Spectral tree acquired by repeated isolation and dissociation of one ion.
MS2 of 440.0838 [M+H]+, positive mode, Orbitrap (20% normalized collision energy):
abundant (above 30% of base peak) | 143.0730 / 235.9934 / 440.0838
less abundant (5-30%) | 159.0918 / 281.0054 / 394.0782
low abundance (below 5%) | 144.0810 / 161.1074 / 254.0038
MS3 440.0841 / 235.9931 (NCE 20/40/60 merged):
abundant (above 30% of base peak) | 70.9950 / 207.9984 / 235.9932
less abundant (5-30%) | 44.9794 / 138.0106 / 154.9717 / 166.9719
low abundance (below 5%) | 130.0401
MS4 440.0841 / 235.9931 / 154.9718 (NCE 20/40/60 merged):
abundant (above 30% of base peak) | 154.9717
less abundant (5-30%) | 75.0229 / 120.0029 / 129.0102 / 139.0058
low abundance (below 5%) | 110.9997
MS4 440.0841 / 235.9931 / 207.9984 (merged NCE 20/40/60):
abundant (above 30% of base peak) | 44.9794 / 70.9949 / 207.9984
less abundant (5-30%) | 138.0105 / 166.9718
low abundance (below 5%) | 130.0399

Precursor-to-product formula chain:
C22H19ClN3O3S+, minus C11H12N2O2 gives C11H7ClNOS+, minus CO gives C10H7ClNS+
- What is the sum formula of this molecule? C22H18ClN3O3S
- So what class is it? Amino acids, peptides, and analogues
- SMILES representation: Cc1nc(-c2ccccc2Cl)sc1C(=O)NC(Cc1c[nH]c2ccccc12)C(=O)O
